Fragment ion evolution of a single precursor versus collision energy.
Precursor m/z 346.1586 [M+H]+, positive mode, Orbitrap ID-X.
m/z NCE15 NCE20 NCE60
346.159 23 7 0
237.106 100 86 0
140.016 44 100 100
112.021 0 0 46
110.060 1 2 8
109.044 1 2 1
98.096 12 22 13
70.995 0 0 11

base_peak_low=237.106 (C12H17N2OS+); base_peak_high=140.016 (C6H6NOS+)
1. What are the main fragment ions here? 237.106 C12H17N2OS+; 140.016 C6H6NOS+; 112.021 C5H6NS+; 98.096 C6H12N+
2. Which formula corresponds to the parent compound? C18H23N3O2S
3. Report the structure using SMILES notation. Cc1nc(C)c(C(=O)N2CCC(COc3ncccc3C)CC2)s1
4. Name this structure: 2-{[1-(2,4-dimethyl-1,3-thiazole-5-carbonyl)piperidin-4-yl]methoxy}-3-methylpyridine
